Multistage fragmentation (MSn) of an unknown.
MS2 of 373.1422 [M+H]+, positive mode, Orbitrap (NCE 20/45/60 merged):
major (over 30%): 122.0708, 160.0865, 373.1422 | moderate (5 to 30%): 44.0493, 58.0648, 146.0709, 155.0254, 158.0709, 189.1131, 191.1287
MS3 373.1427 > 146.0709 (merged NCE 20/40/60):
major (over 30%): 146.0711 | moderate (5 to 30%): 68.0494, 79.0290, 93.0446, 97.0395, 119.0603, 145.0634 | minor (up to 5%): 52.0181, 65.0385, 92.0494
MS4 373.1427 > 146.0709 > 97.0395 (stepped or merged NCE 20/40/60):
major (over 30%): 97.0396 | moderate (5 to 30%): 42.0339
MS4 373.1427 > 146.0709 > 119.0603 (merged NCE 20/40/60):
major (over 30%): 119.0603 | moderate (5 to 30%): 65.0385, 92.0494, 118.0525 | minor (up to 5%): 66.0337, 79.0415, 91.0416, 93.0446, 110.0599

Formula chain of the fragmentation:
C19H22ClN4O2+ -(C11H14ClNO2)-> C8H8N3+ -(CHN)-> C7H7N2+
FORMULA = C19H21ClN4O2
SMILES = Cc1cc(OCC(=O)N2CC3CN(c4ncccn4)CC3C2)ccc1Cl
